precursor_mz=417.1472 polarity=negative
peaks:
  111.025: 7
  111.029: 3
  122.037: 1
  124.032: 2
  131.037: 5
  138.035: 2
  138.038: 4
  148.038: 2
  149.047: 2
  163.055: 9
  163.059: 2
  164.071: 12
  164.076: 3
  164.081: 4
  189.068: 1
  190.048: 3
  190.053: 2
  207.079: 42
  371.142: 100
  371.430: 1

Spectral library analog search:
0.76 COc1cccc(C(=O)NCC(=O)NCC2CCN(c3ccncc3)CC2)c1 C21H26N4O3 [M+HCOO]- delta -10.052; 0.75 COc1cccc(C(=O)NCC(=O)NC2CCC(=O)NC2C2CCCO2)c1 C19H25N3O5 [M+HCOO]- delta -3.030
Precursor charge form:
[M+HCOO]-
Which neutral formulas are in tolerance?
C20H21FN2O4 (+1.2 ppm), C18H23F3N2OS (+1.8 ppm), C10H19F3N8O4 (+2.3 ppm), C14H23F3N2O6 (-4.9 ppm), C16H25FN4OS2 (+9.7 ppm); 98 CHNOPSFCl formulas within 10 ppm
From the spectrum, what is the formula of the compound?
C20H21FN2O4
Main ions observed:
371.142 C20H20FN2O4-, 164.071 C9H10NO2-, 111.025 C6H4FO-
Proposed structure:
COc1cccc(C(=O)NCC(=O)NC2CCCOc3c(F)cccc32)c1
MS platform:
Bruker timsTOF Pro 2
Energy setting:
stepped 20/40/60 eV
CCS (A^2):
195.3
